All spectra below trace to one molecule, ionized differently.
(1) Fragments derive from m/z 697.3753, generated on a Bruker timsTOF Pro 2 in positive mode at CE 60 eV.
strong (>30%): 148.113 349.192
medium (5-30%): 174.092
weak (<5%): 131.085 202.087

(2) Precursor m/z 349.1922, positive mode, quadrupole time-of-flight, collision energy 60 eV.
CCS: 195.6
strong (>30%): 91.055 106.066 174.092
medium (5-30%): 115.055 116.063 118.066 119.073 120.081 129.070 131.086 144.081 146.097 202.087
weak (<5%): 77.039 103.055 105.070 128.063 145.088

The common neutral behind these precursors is 348.1840 from 697.3753 as [2M+H]+; 348.1849 from 349.1922 as [M+H]+.
Composition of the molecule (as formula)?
C22H24N2O2
Identify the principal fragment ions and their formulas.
from the [2M+H]+ precursor, 349.192 C22H25N2O2+; 202.087 C12H12NO2+; 174.092 C11H12NO+; 148.113 C10H14N+
What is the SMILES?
O=C(Cc1ccc(N2CCCC2=O)cc1)N1CCC(c2ccccc2)C1
